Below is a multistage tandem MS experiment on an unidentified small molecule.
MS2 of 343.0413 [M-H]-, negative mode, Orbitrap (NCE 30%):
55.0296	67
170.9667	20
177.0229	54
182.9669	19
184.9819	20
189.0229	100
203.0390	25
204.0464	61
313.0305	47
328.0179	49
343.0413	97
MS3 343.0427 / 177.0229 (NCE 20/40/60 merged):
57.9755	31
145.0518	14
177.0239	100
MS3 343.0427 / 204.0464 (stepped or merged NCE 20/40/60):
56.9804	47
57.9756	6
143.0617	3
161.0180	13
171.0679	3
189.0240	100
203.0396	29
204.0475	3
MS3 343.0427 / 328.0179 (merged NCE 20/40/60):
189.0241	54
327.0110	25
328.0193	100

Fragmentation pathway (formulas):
C16H12ClN4OS-, minus CH3 gives C15H9ClN4OS-
1. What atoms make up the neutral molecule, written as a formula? C16H13ClN4OS
2. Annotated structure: Cn1c(SCC(=O)c2ccc(Cl)cc2)nnc1-c1cccnc1
